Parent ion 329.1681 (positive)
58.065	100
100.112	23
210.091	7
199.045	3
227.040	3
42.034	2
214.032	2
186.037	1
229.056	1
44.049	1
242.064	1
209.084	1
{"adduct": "[M+H]+", "neutral_mass": "328.1609", "candidate_formulas": "C19H24N2OS (-0.3 ppm), C17H26FO3P (+1.4 ppm), C16H22F2N2O3 (+3.0 ppm), C12H21FN8S (+4.4 ppm); 20 CHNOPSFCl formulas within 5 ppm", "formula": "C19H24N2OS", "diagnostic_ions": "58.065 = dimethyliminium", "rdbe": "9", "class": "Organoheterocyclic compounds > Benzothiazines > Phenothiazines", "name": "Levomepromazine", "smiles": "COc1ccc2c(c1)N(CC(C)CN(C)C)c1ccccc1S2", "instrument": "Orbitrap ID-X", "collision_energy": "60% (normalized)"}
